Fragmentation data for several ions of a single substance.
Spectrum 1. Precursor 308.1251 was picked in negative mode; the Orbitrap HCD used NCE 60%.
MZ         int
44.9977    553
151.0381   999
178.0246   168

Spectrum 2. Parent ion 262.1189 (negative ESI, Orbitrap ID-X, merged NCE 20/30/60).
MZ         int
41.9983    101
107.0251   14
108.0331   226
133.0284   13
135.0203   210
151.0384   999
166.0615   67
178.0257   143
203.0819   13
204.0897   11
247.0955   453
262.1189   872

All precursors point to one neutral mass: 263.1269 from 308.1251 as [M+HCOO]-; 263.1262 from 262.1189 as [M-H]-.
formula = C13H17N3O3
fragments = from the [M+HCOO]- precursor, 151.0381 C6H5N3O2-
name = 5-[(1S)-2,2-dimethylcyclopropaneamido]-2-methoxypyridine-3-carboxamide
smiles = COc1ncc(NC(=O)C2CC2(C)C)cc1C(N)=O
